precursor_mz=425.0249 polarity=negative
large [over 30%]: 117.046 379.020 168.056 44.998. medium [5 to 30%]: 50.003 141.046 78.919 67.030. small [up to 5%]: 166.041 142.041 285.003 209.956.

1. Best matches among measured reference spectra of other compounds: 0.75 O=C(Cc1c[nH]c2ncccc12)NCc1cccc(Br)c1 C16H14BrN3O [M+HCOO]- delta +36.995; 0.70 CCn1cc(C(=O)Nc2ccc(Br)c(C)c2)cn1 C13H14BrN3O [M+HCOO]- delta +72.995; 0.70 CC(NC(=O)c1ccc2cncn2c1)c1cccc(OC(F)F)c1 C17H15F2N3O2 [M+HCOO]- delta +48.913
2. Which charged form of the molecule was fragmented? [M+HCOO]-
3. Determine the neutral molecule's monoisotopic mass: 380.0273
4. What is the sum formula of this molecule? C18H13BrN4O
5. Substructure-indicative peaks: 78.919 = bromide
6. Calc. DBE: 14
7. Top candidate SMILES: N(C(=O)c1cn(-c2ccc(C#N)cc2)cn1)c1ccc(Br)c(C)c1
8. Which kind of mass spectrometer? Orbitrap ID-X, MSn scans merged into one pseudo-MS2
9. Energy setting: stepped or merged NCE 15/20/40/60
